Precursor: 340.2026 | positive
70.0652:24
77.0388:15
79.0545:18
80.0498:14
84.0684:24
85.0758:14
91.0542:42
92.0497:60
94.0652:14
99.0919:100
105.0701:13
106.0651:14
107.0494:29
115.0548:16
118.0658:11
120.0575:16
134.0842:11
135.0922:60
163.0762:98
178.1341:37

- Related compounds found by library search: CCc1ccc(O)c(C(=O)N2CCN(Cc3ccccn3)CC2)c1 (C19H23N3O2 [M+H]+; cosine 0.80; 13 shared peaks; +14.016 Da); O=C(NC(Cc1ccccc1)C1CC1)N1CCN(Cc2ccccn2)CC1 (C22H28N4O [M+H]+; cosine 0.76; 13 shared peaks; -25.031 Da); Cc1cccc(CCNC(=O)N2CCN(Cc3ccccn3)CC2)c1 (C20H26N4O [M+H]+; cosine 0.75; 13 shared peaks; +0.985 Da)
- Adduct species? [M+H]+
- What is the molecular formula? C20H25N3O2
- Formula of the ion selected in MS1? C20H26N3O2+
- Structure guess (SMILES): CC(C)c1ccc(O)c(C(=O)N2CCN(Cc3ccccn3)CC2)c1
- Instrument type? Bruker timsTOF Pro 2
- Which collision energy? 60 eV
- Collision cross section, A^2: 189.7
